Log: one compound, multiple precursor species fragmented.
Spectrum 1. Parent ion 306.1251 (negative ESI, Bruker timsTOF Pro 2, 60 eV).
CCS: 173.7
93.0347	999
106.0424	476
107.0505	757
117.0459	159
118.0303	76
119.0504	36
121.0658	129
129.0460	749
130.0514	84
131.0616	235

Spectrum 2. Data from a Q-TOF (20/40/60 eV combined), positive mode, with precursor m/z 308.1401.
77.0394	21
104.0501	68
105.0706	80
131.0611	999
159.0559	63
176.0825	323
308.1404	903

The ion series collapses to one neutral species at 307.1324 from 306.1251 as [M-H]-; 307.1328 from 308.1401 as [M+H]+.
Formula	C18H17N3O2
Fragments	from the [M-H]- precursor, 131.0616 C8H7N2-; 129.0460 C8H5N2-; 117.0459 C7H5N2-; 107.0505 C7H7O-; 93.0347 C6H5O-
Smiles	CC1Oc2ccccc2C1NC(=O)Cc1c[nH]c2ncccc12
